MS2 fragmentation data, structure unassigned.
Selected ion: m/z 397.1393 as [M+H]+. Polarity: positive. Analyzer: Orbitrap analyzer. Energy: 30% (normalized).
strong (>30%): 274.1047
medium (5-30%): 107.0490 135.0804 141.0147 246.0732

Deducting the [M+H]+ adduct from the precursor gives 397.1393 - 1.0073 = 396.1320 Da.
Formula: C19H22F2N2O3S, +0.3 ppm, RDBE 9 (one of 83 candidates at 5 ppm).
Here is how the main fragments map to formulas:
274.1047 C16H14F2NO+, loss of C3H9NO2S
246.0732 C14H10F2NO+, loss of C5H13NO2S
141.0147 C7H3F2O+, loss of C12H20N2O2S
For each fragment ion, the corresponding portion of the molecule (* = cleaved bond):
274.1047 *CC(C)c1ccc(NC(=O)c2cc(F)cc(F)c2)cc1
246.0732 *C(*)c1ccc(NC(=O)c2cc(F)cc(F)c2)cc1
141.0147 *C(=O)c1cc(F)cc(F)c1
Annotation: CC(CNS(=O)(=O)C(C)C)c1ccc(NC(=O)c2cc(F)cc(F)c2)cc1, C19H22F2N2O3S
Class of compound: Anilides
